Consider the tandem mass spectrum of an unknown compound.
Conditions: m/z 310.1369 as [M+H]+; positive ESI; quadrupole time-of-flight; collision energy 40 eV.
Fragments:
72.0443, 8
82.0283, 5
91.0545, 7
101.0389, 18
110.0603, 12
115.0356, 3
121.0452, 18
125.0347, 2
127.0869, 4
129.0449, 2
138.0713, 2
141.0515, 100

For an [M+H]+ ion, the uncharged species has mass 310.1369 - 1.0073 = 309.1296 Da.
Elemental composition C15H17F2N3O2 (+2.4 ppm, RDBE 8), picked from 30 formulas within 10 ppm.
Breaking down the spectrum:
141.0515 C8H7F2+, loss of C7H11N3O2
121.0452 C8H6F+, loss of C7H12FN3O2
110.0603 C6H8NO+, loss of C9H10F2N2O
101.0389 C8H5+, loss of C7H13F2N3O2
91.0545 C7H7+, loss of C8H11F2N3O2; benzyl/tropylium
82.0283 C4H4NO+, loss of C11H14F2N2O
72.0443 C3H6NO+, loss of C12H12F2N2O
Annotation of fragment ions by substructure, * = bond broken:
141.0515 *C(C)c1ccc(F)c(F)c1
110.0603 *Cc1cc(CC)no1
72.0443 *C(=O)NC(*)C
Output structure CCc1cc(CNC(=O)NC(C)c2ccc(F)c(F)c2)on1, formula C15H17F2N3O2.
